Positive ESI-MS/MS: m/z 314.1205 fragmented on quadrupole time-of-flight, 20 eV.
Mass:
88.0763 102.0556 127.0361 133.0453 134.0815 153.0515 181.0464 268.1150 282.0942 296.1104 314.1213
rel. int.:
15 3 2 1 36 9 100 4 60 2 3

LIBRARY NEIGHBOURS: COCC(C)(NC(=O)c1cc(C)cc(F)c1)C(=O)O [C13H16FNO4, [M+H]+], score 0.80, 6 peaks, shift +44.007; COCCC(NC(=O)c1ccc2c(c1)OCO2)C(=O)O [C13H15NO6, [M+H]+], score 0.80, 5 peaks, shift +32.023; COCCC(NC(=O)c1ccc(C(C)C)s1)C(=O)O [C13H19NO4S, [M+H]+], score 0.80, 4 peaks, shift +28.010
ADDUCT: [M+H]+
FORMULA: C15H17F2NO4
FRAGMENTS: 282.0942 C14H14F2NO3+, 181.0464 C10H7F2O+, 153.0515 C9H7F2+, 134.0815 C5H12NO3+, 88.0763 C4H10NO+
GROUPS: carboxylic acid; amide; methoxy; benzene ring; aryl fluoride
SMILES: COCCN(CC(=O)O)C(=O)C1CC1c1c(F)cccc1F
